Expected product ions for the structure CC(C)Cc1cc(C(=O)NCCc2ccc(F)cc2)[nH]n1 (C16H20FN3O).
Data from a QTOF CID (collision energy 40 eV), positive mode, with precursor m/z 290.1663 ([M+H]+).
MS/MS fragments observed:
DOMINANT, 30-100%: m/z 151.087 [C8H11N2O+]
INTERMEDIATE, 5-30%: m/z 108.032 [C5H4N2O+]
MINOR, 0-5%: m/z 103.055 123.061 [C8H8F+]
